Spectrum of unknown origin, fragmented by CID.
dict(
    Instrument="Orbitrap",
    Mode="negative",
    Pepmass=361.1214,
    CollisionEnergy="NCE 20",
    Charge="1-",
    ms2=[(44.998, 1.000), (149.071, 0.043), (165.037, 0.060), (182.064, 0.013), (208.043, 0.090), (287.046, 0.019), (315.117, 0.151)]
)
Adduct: [M+HCOO]-
Neutral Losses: CH2O2 (formic acid from the adduct) to 315.117
Formula: C17H20N2O2S
Smiles: CSc1ccc(C(O)CNC(=O)NCc2ccccc2)cc1
